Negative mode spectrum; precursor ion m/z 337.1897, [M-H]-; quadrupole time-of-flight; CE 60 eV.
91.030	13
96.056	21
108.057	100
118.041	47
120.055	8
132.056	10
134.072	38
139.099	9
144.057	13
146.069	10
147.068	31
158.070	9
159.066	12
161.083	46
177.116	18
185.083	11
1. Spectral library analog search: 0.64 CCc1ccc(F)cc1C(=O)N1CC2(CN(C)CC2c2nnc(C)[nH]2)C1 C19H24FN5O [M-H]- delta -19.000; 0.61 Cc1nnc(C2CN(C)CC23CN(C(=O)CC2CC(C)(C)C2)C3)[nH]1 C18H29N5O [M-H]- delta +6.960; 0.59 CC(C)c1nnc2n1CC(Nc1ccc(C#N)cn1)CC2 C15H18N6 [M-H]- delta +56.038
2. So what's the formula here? C17H22N8
3. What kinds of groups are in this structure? tertiary amine; nitrile; pyrrolidine
4. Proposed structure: Cc1nnc(C2CN(C)CC23CN(c2nnc(C)c(C)c2C#N)C3)[nH]1
